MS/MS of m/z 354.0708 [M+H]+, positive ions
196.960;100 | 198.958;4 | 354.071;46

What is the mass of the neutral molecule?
353.0627
Formula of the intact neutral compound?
C16H20BrNO3
Precursor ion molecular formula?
C16H21BrNO3+
Tentative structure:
Cc1cc(Br)ccc1C(=O)N1CCCC(CCC(=O)O)C1
MS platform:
Bruker timsTOF Pro 2
Which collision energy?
20 eV
Collision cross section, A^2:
171.4
